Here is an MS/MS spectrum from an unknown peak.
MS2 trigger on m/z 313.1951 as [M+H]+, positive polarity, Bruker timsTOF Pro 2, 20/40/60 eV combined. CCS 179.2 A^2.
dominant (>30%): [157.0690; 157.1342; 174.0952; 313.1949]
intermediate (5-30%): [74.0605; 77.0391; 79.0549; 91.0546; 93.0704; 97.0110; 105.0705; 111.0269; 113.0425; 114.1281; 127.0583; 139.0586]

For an [M+H]+ ion, the uncharged species has mass 313.1951 - 1.0073 = 312.1878 Da.
The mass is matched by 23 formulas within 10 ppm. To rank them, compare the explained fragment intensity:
C16H28N2O2S +2.2 ppm, 100%
C9H25FN8OS +7.1 ppm, 73%
C13H29FN2O3S -1.5 ppm, 58%
Most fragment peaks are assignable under C16H28N2O2S, so it is kept (+2.2 ppm, RDBE 4).
How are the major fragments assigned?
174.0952 C8H16NOS+, loss of C8H13NO
157.1342 C8H17N2O+, loss of C8H12OS
157.0690 C8H13OS+, loss of C8H16N2O
127.0583 C7H11S+, loss of C9H18N2O2
114.1281 C7H16N+, loss of C9H13NO2S
105.0705 C8H9+, loss of C8H20N2O2S
97.0110 C5H5S+, loss of C11H24N2O2
93.0704 C7H9+, loss of C9H20N2O2S
74.0605 C3H8NO+, loss of C13H21NOS
Q: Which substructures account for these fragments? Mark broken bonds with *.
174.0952 *NC1CCOC2(CCSC2)C1
157.1342 *NC(=O)NCC1(CC)CCC1
157.0690 *C1CCOC2(CCSC2)C1
114.1281 *NCC1(CC)CCC1
Compound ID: 3-[(1-ethylcyclobutyl)methyl]-1-{6-oxa-2-thiaspiro[4.5]decan-9-yl}urea; molecular formula C16H28N2O2S; SMILES CCC1(CNC(=O)NC2CCOC3(CCSC3)C2)CCC1
